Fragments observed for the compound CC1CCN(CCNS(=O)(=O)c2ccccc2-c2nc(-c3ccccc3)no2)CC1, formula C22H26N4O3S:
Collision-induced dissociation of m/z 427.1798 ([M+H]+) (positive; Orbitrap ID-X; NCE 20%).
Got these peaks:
[126.1274,0.06] = C8H16N+
[309.1266,0.08]
[427.1789,1.00] = C22H27N4O3S+
